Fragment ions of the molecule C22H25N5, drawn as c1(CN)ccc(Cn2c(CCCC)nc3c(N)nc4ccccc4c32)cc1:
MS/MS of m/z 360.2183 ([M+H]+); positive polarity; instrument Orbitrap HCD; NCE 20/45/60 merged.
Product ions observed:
+++ [>30%]: m/z 360.219 [C22H26N5+] 120.081 [C8H10N+] 93.070 [C7H9+]
++ [5-30%]: m/z 241.145 [C14H17N4+] 239.130 [C14H15N4+] 198.090 [C11H10N4+] 103.054 [C8H7+] 95.049 91.054 [C7H7+]
+ [<5%]: m/z 343.193 [C22H23N4+] 197.082 [C11H9N4+] 79.054 [C6H7+]
